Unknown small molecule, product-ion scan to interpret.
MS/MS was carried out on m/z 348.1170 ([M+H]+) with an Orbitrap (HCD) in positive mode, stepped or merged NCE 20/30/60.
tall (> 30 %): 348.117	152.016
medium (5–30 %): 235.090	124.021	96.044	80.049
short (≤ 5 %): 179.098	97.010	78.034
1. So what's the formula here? C17H18FN3O2S
2. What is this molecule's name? 3-(3-{[(5-fluoropyridin-2-yl)oxy]methyl}pyrrolidine-1-carbonyl)-2-(methylsulfanyl)pyridine
3. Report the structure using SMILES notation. CSc1ncccc1C(=O)N1CCC(COc2ccc(F)cn2)C1
